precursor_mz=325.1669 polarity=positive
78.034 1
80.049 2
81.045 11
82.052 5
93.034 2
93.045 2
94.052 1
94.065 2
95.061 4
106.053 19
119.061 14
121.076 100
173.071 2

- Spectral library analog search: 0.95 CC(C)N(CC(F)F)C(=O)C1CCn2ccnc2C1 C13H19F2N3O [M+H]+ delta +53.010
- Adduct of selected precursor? [M+H]+
- Molecular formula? C18H20N4O2
- How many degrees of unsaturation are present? 11
- functional_groups: benzene ring, imidazole
- Deduced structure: CCCOc1cccc(-c2noc(C3CCCc4nccn43)n2)c1
- MS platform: Bruker timsTOF Pro 2
- Energy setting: 60 eV
- Collision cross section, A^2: 189.8
